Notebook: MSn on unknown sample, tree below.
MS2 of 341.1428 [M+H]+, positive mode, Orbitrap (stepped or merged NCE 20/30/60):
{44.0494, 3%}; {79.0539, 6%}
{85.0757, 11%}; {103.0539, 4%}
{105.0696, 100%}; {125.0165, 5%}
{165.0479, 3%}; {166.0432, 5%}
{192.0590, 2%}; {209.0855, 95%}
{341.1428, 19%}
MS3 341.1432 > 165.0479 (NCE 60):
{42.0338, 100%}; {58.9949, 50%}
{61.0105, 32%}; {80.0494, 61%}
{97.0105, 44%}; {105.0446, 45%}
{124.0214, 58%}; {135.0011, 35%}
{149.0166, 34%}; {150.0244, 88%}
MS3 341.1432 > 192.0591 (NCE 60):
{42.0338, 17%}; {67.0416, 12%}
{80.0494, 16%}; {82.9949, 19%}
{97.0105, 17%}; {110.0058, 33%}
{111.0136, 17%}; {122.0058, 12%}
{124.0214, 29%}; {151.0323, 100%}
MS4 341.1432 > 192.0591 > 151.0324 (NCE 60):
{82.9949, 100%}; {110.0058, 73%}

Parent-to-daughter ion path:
C18H21N4OS+ -(C10H12N2O)-> C8H9N2S+
C18H21N4OS+ -(C9H11NO)-> C9H10N3S+ -(C2H3N)-> C7H7N2S+
Question: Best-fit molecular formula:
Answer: C18H20N4OS
Question: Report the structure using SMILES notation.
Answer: C(C(=O)N1CCN(c2snc(C)c2C#N)CC1)c1ccc(C)cc1
